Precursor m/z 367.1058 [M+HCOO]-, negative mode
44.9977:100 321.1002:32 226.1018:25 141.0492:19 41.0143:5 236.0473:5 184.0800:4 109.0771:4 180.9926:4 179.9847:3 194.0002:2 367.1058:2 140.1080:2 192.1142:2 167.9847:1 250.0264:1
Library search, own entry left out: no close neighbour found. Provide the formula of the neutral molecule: C12H17F3N4OS. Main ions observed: 321.1002 C12H16F3N4OS-, 236.0473 C8H9F3N3S-, 109.0771 C6H9N2-. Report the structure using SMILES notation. CCCNC(=O)C1CCCN(c2nc(C(F)(F)F)ns2)C1. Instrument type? Orbitrap ID-X, MSn scans merged into one pseudo-MS2. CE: merged NCE 15/20/40/60.
